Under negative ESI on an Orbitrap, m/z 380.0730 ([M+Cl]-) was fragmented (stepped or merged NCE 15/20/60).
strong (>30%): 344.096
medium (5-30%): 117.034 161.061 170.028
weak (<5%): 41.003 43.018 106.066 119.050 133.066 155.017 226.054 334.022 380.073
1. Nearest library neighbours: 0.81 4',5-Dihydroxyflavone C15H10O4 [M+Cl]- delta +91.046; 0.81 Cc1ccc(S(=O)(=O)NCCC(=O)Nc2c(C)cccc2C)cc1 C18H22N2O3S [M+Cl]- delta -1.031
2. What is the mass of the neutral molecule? 345.1035
3. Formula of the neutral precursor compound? C18H19NO4S
4. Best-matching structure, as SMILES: Cc1cccc(S(=O)(=O)NCCC(O)c2cc3ccccc3o2)c1
